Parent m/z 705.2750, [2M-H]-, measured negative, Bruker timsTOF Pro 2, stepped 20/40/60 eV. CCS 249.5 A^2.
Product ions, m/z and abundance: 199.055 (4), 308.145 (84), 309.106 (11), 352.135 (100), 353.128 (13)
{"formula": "C16H23N3O4S", "smiles": "Cn1nc2c(c1S(=O)(=O)N1CC(C(=O)O)C(C3CC3)C1)CCCC2"}
